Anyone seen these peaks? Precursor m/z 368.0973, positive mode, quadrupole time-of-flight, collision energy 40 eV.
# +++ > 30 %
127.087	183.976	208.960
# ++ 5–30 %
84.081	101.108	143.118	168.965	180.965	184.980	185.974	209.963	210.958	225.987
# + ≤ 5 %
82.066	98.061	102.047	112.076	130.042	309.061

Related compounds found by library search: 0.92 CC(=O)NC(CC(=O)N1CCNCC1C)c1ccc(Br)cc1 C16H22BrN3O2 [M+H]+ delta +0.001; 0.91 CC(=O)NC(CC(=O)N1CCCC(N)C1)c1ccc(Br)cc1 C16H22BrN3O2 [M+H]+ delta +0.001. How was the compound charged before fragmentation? [M+H]+. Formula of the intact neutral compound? C16H22BrN3O2. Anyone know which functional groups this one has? amide, primary amine, benzene ring, pyrrolidine, aryl bromide. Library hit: N-{3-[3-(aminomethyl)pyrrolidin-1-yl]-1-(4-bromophenyl)-3-oxopropyl}acetamide. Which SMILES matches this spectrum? CC(=O)NC(CC(=O)N1CCC(CN)C1)c1ccc(Br)cc1.
